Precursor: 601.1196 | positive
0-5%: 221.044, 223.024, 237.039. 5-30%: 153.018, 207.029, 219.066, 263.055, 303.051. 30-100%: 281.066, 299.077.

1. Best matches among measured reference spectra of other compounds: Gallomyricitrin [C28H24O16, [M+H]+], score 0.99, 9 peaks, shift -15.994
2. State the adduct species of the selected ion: [M+H]+
3. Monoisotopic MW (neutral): 600.1115
4. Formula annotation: C28H24O15
5. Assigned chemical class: Flavonoid glycosides
6. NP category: Shikimates and Phenylpropanoids; Flavonoids; Flavonols
7. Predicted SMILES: C1(O)C(O)C(C)OC(Oc2c(-c3ccc(O)c(O)c3)oc3cc(O)cc(O)c3c2=O)C1OC(=O)c1cc(O)c(O)c(O)c1
8. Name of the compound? 2''-O-Galloylquercitrin
9. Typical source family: Polygonaceae
10. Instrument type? Orbitrap ID-X
11. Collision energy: NCE 15
